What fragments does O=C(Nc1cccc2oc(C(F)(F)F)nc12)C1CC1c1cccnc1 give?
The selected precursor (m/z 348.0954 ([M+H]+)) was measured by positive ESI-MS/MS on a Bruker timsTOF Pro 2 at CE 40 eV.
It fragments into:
118.066; 100 | 303.075; 59 | 146.061; 33 | 330.086; 19 C17H11F3N3O+ | 91.055; 15 | 117.058; 13 C8H7N+ | 203.044; 8 C8H6F3N2O+ | 233.072; 4 C12H10FN2O2+ | 229.023; 4 C9H4F3N2O2+ | 201.029; 3 C8H4F3N2O+ | 120.081; 3 C8H10N+ | 128.050; 3 | 348.096; 3 C17H13F3N3O2+ | 183.038; 2
Collision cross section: 178.0
